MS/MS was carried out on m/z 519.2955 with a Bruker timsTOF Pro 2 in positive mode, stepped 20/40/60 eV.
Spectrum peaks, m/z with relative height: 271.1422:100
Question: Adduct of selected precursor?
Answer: [2M+Na]+
Question: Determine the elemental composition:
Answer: C14H20N2O2
Question: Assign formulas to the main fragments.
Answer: 271.1422 C14H20N2NaO2+
